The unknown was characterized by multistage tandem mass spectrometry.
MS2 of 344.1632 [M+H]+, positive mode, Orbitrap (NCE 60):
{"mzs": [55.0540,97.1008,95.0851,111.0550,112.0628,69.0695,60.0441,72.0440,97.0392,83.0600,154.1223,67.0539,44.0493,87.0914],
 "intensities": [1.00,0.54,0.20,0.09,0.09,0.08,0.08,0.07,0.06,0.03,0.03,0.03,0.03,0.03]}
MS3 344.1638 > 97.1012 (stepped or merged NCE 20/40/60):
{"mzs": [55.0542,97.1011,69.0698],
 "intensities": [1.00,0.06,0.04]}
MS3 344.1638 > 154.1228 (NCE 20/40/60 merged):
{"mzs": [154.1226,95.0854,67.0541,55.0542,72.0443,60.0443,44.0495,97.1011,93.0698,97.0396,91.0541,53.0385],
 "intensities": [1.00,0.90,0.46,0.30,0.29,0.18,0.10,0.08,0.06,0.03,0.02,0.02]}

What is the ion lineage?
C15H26N3O4S+ -(C8H13N3O4S)-> C7H13+
C15H26N3O4S+ -(C6H10N2O3S)-> C9H16NO+
{"formula": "C15H25N3O4S", "smiles": "C1(CN(C)C(=O)c2nnc(C(C)(C)S(C)(=O)=O)o2)CCCCC1"}
